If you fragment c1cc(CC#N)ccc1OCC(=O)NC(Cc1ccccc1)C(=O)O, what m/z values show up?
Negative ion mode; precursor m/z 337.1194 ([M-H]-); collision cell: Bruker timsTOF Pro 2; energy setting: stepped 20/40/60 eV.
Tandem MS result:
103.0553 = 8 C8H7-
113.0120 = 17 C4H3NO3-
119.0509 = 6 C8H7O-
132.0456 = 100 C8H6NO-
144.0462 = 14 C9H6NO-
147.0455 = 18 C9H7O2-
164.0709 = 19 C9H10NO2-
172.0399 = 6 C10H6NO2-
174.0556 = 7 C10H8NO2-
189.0670 = 17 C10H9N2O2-
204.0668 = 61 C11H10NO3-
337.1198 = 92 C19H17N2O4-
Collision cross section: 180.3
